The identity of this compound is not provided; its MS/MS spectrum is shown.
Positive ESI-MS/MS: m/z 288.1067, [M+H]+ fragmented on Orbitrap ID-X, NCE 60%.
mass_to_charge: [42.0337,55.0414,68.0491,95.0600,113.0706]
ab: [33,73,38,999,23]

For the [M+H]+ case the neutral comes to 288.1067 - 1.0073 = 287.0994 Da.
Note: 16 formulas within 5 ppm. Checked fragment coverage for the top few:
C11H12F3N5O +0.1 ppm, 100%
C9H17N7S2 +2.6 ppm, 98%
C8H13F4N5O2 -3.9 ppm, 100%
C14H11F2N5 +4.1 ppm, 98%
C7H19FN5O2PS +4.6 ppm, 100%
Same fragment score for C11H12F3N5O and C8H13F4N5O2; reported formula C11H12F3N5O (error +0.1 ppm, RDBE 7).
Candidate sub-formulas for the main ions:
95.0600 C5H7N2+, loss of C6H6F3N3O
42.0337 C2H4N+, loss of C9H9F3N4O
Our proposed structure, Cn1ccc(CNC(=O)c2cc(C(F)(F)F)n(C)n2)n1, matches the formula C11H12F3N5O.
